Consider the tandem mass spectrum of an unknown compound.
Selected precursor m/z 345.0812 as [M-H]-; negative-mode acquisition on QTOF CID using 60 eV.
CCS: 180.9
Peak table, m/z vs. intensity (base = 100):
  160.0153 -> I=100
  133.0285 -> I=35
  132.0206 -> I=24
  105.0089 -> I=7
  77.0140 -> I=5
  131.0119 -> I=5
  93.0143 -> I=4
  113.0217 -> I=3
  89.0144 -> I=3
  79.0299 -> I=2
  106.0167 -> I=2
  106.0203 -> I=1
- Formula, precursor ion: C16H11F2N4O3-
- Top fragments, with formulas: 160.0153 C7H2N3O2-, 132.0206 C6H2N3O-, 93.0143 C6H2F-
- Candidate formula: C16H12F2N4O3
- Translate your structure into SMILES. Cc1noc2ncc(NC(=O)CNC(=O)c3cc(F)cc(F)c3)cc12
